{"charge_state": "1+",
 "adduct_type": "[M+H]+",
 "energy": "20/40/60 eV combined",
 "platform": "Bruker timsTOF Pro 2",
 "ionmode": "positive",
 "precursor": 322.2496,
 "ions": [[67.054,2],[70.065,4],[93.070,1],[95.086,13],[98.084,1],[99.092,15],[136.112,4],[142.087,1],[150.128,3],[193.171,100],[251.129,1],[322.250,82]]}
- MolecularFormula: C18H31N3O2
- Top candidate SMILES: C1COCCN1C(=O)CCN1CCN(C2CC3CCC2C3)CC1
